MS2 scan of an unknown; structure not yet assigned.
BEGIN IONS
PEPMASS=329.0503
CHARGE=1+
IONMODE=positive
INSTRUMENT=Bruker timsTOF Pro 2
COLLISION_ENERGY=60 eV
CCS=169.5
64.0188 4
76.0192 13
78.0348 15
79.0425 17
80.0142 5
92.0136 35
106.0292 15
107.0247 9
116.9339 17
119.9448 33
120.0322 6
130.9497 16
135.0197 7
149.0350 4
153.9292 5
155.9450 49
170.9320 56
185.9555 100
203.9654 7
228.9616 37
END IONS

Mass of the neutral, [M+H]+ basis: 329.0503 - 1.0073 = 328.0430 Da
Elemental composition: C13H17BrN2O3, +2.3 ppm, RDBE 6.
Can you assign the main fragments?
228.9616 C7H6BrN2O2+, loss of C6H12O
185.9555 C6H5BrNO+, loss of C7H13NO2
170.9320 C5H2BrNO+, loss of C8H16NO2
155.9450 C5H3BrN+, loss of C8H15NO3
120.0322 C6H4N2O+, loss of C7H14BrO2
106.0292 C6H4NO+, loss of C7H14BrNO2
79.0425 C5H5N+, loss of C8H13BrNO3
78.0348 C5H4N+, loss of C8H14BrNO3
76.0192 C5H2N+, loss of C8H16BrNO3
The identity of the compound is COc1cc(NC(=O)C(C)(OC)C2CC2)ncc1Br, formula C13H17BrN2O3.
